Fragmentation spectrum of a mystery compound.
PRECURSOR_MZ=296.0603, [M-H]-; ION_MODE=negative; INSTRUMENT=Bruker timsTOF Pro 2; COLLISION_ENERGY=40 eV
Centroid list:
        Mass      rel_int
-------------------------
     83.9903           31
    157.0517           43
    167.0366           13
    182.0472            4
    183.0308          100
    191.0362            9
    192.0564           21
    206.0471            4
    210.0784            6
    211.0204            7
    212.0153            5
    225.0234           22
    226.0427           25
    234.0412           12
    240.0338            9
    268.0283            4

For [M-H]- the neutral molecule weighs 296.0603 + 1.0073 = 297.0676.
formula_candidates=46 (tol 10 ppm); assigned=C14H11N5OS; error=-2.9 ppm; rdbe=12
Assigned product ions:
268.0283 C12H6N5OS-, loss of ethylene (C2H4)
240.0338 C11H6N5S-, loss of C3H4O
225.0234 C11H5N4S-, loss of C3H5NO
183.0308 C9H3N4O-, loss of C5H7NS
167.0366 C9H3N4-, loss of C5H7NOS
157.0517 C8H5N4-, loss of C6H5NOS
83.9903 C3H2NS-, loss of C11H8N4O
Bond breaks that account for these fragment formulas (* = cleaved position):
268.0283 *n1c(NC(=O)c2cscn2)nc2cc(C#N)ccc21
183.0308 *C(=O)Nc1nc2cc(C#N)ccc2n1*
167.0366 *Cn1c(N*)nc2cc(C#N)ccc21
157.0517 *Nc1nc2cc(C#N)ccc2n1*
Note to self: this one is n1(CC)c(NC(=O)c2cscn2)nc2cc(C#N)ccc21, C14H11N5OS.
